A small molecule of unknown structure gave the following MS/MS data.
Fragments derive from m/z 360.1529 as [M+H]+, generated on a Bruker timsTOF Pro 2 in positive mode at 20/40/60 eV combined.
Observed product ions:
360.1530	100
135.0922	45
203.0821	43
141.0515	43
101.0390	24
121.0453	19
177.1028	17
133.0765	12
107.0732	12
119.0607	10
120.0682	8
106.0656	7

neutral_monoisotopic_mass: 359.1445. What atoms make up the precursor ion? C19H20F2N3O2+. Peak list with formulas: 203.0821 C11H11N2O2+, 141.0515 C8H7F2+, 135.0922 C8H11N2+, 133.0765 C8H9N2+, 121.0453 C8H6F+, 119.0607 C7H7N2+, 107.0732 C7H9N+, 101.0390 C8H5+. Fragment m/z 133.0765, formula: C8H9N2+. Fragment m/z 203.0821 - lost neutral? C8H9F2N. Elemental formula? C19H19F2N3O2. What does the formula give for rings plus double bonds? 11. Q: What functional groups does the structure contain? amide, lactam, aniline nitrogen, benzene ring, aryl fluoride. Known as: N-[2-(2,6-difluorophenyl)ethyl]-1-methyl-4-oxo-2,3,4,5-tetrahydro-1H-1,5-benzodiazepine-7-carboxamide. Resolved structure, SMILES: CN1CCC(=O)Nc2cc(C(=O)NCCc3c(F)cccc3F)ccc21.
